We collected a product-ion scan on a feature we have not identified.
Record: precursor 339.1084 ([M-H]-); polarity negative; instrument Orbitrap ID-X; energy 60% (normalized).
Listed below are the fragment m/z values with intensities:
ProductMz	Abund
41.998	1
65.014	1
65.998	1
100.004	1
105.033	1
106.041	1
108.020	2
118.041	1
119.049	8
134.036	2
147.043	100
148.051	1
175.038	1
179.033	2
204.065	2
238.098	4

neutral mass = 340.1172
fragments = 238.098 C14H12N3O-, 147.043 C7H5N3O-, 119.049 C6H5N3-
formula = C17H16N4O4
groups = carboxylic acid, amide, benzene ring, pyridine
smiles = O=C(O)CNC(=O)c1c(=O)cc(CCc2ccccc2)n2[nH]cnc12
name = Enarodustat
